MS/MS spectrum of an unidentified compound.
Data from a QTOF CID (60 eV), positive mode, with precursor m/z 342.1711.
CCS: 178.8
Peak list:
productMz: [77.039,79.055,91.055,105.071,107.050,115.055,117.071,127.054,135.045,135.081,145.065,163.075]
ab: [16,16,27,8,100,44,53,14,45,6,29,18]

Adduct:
[M+H]+
Deduce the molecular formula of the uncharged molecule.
C20H23NO4
What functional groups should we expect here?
alcohol, secondary amine, benzene ring
Output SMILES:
OCC1(NCc2cccc3c2OCCCO3)CCOc2ccccc21
